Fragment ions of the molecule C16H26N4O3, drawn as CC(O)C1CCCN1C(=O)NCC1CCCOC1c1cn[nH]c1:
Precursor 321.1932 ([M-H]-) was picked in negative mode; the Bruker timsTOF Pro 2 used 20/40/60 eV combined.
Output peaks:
intense [over 30%]: 151.0876 [C8H11N2O-]
moderate [5 to 30%]: 106.0536 [C6H6N2-], 206.0937 [C10H12N3O2-], 321.1935 [C16H25N4O3-]
faint [up to 5%]: 133.0769 [C8H9N2-]
CCS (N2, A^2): 177.8
